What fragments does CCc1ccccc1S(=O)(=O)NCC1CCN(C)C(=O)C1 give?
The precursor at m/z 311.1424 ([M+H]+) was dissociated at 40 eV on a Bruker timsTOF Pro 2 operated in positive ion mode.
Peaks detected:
large, over 30%: m/z 105.0704 [C8H9+]
medium, 5 to 30%: m/z 77.0391 [C6H5+],79.0549 [C6H7+],103.0547 [C8H7+],126.0916 [C7H12NO+]
small, up to 5%: m/z 82.0659 [C5H8N+],110.0606 [C6H8NO+],112.0765 [C6H10NO+],125.1076 [C7H13N2+],135.0269 [C8H7S+],189.0691 [C7H13N2O2S+],216.1388
